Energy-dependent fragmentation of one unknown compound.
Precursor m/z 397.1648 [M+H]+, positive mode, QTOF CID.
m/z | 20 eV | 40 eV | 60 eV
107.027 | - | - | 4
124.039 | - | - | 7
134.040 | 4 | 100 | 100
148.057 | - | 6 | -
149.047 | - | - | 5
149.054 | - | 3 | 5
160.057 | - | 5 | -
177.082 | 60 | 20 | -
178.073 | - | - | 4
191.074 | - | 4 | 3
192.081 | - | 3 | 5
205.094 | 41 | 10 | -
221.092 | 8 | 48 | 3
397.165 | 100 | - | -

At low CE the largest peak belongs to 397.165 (C19H21F4N4O+); by high CE, 134.040 (C8H5FN+) is largest.
FRAGMENTS	205.094 C9H12F3N2+, 177.082 C10H10FN2+, 134.040 C8H5FN+
FORMULA	C19H20F4N4O
SMILES	c1cc(C#N)cc(F)c1CN1CCOCC1c1c(C)nn(CC(F)(F)F)c1C
NAME	4-({3-[3,5-dimethyl-1-(2,2,2-trifluoroethyl)-1H-pyrazol-4-yl]morpholin-4-yl}methyl)-3-fluorobenzonitrile
